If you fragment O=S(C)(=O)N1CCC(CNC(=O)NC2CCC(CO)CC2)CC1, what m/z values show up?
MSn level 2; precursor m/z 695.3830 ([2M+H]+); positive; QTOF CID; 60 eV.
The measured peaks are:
{176.074: 1000; 178.108: 66; 193.102: 497; 195.096: 31; 243.159: 22; 256.109: 24}
